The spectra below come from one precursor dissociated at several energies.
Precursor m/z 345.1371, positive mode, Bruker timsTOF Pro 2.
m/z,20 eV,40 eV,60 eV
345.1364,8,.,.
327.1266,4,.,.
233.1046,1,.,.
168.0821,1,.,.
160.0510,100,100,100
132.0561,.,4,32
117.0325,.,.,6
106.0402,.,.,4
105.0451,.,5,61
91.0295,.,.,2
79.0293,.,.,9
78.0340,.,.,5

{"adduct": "[M+H]+", "fragments": "160.0510 C8H6N3O+, 132.0561 C7H6N3+", "formula": "C17H17FN4O3", "smiles": "Cc1nn2cccnc2c1C(=O)NCC(O)COc1cccc(F)c1"}
